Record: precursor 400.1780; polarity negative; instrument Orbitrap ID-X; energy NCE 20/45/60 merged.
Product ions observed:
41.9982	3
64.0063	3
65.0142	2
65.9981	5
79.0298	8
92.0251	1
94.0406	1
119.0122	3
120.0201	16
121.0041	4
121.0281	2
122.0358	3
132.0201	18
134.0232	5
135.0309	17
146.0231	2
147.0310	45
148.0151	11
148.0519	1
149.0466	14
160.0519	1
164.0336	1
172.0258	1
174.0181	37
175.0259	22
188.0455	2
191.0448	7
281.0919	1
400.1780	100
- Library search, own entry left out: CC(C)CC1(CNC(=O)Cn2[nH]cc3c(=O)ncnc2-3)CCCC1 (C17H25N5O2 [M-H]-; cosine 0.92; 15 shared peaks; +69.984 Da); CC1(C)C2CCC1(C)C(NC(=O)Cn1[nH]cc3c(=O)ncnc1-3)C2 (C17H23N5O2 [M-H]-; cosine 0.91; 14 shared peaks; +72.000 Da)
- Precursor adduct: [M-H]-
- Assigned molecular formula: C23H23N5O2
- Structure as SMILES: O=C(Cn1ncc2c(=O)[nH]cnc21)NC(CCCc1ccccc1)c1ccccc1
